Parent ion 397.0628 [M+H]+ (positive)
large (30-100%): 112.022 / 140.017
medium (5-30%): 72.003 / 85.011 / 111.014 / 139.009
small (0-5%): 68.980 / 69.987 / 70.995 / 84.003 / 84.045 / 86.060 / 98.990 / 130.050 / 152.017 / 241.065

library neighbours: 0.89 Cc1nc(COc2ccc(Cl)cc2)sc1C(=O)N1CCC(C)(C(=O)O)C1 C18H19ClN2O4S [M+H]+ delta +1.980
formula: C17H17ClN2O5S
fragments: 140.017 C6H6NOS+, 112.022 C5H6NS+, 111.014 C5H5NS+, 86.060 C4H8NO+
rdbe: 10
smiles: c1cc(OCc2nc(C)c(C(=O)N3CCOC(C(=O)O)C3)s2)ccc1Cl
instrument: Bruker timsTOF Pro 2
collision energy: 60 eV
ccs: 194.8
